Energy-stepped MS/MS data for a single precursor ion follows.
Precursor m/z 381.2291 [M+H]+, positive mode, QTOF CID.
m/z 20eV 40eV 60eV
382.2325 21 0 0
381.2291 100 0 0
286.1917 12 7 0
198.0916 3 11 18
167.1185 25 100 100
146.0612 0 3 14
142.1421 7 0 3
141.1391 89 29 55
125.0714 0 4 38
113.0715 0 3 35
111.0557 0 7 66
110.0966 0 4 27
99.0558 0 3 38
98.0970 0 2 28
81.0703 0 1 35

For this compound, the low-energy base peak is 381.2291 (C22H29N4O2+) and the high-energy base peak is 167.1185 (C9H15N2O+).
{"fragments": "286.1917 C17H24N3O+, 198.0916 C13H12NO+, 167.1185 C9H15N2O+, 146.0612 C9H8NO+, 141.1391 C8H17N2+, 113.0715 C5H9N2O+, 111.0557 C5H7N2O+, 110.0966 C7H12N+", "formula": "C22H28N4O2", "smiles": "c1cccn(Cc2ccc(CNC(=O)N3CCC4CCC(C3)N4C)cc2)c1=O"}
